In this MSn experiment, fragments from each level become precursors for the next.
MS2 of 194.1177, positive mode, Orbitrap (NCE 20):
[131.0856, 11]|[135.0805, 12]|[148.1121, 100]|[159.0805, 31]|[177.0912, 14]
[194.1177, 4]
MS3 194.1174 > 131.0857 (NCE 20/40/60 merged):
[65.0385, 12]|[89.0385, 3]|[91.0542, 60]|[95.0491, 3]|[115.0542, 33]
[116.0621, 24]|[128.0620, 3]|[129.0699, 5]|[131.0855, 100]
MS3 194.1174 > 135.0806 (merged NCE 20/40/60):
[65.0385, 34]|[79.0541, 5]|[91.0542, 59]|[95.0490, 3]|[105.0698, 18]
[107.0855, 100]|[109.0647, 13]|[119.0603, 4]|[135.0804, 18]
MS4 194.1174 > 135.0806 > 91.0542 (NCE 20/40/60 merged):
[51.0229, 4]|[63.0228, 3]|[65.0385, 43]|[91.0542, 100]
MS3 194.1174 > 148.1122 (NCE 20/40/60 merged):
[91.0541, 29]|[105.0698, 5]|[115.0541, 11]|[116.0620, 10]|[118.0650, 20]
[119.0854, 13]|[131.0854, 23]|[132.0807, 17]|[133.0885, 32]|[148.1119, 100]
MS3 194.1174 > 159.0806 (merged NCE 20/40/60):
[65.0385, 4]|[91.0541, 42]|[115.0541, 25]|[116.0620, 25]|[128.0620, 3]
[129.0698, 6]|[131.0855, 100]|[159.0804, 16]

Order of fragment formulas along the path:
C11H16NO2+ -(CH5NO2)-> C10H11+
C11H16NO2+ -(C2H5NO)-> C9H11O+ -(C2H4O)-> C7H7+
C11H16NO2+ -(CH2O2)-> C10H14N+
C11H16NO2+ -(H5NO)-> C11H11O+
{"adduct": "[M+H]+", "formula": "C11H15NO2", "smiles": "Cc1ccc(CC(N)C(=O)O)cc1C", "name": "2-amino-3-(3,4-dimethylphenyl)propanoic acid"}
